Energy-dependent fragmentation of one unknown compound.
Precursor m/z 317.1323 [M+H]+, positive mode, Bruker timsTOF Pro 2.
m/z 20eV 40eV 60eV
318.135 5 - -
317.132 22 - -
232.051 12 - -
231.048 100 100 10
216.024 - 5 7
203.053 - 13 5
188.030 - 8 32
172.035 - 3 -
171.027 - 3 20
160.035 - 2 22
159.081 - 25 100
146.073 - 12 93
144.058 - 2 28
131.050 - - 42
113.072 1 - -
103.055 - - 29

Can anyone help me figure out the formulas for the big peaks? 231.048 C13H11O2S+, 203.053 C12H11OS+, 188.030 C11H8OS+, 171.027 C11H7S+, 160.035 C10H8S+
So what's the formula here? C17H20N2O2S
Candidate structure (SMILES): c1(-c2ccc(OC)cc2)cc(C(=O)N2CCC(N)C2)sc1C
